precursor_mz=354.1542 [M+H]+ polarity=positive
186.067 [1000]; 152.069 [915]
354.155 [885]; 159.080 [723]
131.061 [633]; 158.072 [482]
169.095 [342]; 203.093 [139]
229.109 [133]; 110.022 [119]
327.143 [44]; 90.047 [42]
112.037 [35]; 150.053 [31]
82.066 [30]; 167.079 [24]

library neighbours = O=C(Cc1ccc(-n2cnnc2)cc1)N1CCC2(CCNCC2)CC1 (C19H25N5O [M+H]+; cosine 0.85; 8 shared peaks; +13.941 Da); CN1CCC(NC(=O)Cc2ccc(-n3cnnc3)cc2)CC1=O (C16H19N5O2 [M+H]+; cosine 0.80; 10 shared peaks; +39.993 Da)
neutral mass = 353.1463
formula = C16H18F3N5O
groups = amide; tertiary amine; benzene ring; pyrrolidine; trifluoromethyl
smiles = C(C(=O)NC1CCN(CC(F)(F)F)C1)c1ccc(-n2cnnc2)cc1
instrument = Bruker timsTOF Pro 2
collision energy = 40 eV
ccs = 184.4
